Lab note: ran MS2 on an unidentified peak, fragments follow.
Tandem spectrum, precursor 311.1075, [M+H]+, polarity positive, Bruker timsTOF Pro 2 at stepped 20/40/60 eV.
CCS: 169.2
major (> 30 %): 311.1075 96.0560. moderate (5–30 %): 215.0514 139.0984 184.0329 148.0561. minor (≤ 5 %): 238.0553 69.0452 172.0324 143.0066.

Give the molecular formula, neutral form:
C14H16ClFN4O
Enter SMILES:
Cn1ncc(CN2CCOC(c3ccc(F)cc3Cl)C2)n1
